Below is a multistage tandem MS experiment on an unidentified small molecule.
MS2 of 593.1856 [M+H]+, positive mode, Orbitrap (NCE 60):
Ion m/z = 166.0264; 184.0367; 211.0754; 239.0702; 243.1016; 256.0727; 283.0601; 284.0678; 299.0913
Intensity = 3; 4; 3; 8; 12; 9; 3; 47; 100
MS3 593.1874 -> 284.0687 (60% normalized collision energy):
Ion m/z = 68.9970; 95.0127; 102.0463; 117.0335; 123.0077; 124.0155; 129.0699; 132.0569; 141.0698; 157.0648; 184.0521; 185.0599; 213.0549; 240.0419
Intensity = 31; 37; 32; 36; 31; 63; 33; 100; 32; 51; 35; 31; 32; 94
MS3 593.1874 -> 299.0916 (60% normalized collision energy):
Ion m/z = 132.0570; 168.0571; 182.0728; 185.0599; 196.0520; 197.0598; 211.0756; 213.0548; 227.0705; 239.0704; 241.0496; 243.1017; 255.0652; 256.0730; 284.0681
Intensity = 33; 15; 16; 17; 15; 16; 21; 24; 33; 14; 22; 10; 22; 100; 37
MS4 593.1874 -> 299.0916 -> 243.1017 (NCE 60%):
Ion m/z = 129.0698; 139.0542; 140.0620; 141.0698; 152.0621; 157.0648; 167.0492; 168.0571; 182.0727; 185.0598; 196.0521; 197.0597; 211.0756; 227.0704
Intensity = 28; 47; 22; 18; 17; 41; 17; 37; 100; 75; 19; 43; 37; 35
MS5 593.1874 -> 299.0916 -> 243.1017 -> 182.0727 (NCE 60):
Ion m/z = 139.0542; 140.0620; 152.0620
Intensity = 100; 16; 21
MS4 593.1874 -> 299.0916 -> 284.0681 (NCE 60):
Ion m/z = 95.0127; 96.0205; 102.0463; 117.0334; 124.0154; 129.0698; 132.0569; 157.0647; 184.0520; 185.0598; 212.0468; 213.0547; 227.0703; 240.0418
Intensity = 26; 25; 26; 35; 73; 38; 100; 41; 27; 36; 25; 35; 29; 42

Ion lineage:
C28H33O14+ -(C12H21O9)-> C16H12O5+
C28H33O14+ -(C11H18O9)-> C17H15O5+ -(C2O2)-> C15H15O3+
C28H33O14+ -(C11H18O9)-> C17H15O5+ -(CH3)-> C16H12O5+
1. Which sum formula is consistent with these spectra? C28H32O14
2. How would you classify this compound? Isoflavonoids / Isoflavonoid O-glycosides
3. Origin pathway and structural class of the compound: Shikimates and Phenylpropanoids > Isoflavonoids > Isoflavones
4. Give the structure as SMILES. COc1ccc(-c2coc3cc(OC4OC(COC5OCC(O)(CO)C5O)C(O)C(O)C4O)c(OC)cc3c2=O)cc1
